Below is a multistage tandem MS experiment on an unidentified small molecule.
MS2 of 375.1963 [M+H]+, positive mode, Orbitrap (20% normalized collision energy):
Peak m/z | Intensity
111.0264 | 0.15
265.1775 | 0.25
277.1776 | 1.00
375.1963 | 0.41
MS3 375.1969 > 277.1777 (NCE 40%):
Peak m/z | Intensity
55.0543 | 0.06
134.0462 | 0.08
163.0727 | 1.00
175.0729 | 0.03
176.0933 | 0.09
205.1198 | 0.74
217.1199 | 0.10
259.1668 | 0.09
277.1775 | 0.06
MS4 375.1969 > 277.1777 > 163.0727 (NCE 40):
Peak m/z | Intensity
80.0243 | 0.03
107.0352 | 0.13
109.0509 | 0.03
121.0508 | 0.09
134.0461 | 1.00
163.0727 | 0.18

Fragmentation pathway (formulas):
C18H27N6OS+ -(C5H6S)-> C13H21N6O+
FORMULA	C18H26N6OS
SMILES	CCCn1cnc2c(NCc3ccc(C)s3)nc(NC(CC)CO)nc21
NAME	GV-58
